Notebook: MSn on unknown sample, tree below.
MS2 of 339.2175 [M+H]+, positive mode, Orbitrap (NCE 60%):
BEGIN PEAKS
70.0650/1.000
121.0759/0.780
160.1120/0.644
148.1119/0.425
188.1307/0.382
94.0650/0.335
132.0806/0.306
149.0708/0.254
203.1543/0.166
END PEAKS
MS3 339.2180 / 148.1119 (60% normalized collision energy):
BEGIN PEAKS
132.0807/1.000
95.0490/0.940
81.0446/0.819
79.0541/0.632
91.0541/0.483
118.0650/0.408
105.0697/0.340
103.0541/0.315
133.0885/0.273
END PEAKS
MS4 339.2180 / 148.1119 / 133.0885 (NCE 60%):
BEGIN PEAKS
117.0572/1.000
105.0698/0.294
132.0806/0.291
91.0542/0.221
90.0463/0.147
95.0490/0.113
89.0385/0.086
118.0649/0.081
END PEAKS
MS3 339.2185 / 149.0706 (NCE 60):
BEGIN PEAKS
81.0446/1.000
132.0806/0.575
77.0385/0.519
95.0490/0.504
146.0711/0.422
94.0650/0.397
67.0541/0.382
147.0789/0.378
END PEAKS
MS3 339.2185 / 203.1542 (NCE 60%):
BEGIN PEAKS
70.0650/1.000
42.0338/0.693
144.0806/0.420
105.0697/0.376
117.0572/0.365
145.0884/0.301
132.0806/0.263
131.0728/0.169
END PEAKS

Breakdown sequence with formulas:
C20H27N4O+, minus C10H13N3O gives C10H14N+, minus CH3 gives C9H11N+
C20H27N4O+, minus C12H18N2 gives C8H9N2O+
C20H27N4O+, minus C7H8N2O gives C13H19N2+
{"formula": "C20H26N4O", "name": "1-(2,3-dimethylphenyl)-4-{5H,6H,7H,8H-imidazo[1,5-a]pyridine-6-carbonyl}piperazine", "smiles": "Cc1cccc(N2CCN(C(=O)C3CCc4cncn4C3)CC2)c1C"}
